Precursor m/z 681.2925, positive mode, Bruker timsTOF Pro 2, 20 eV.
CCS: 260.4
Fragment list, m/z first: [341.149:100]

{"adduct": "[2M+H]+", "formula": "C19H20N2O4"}
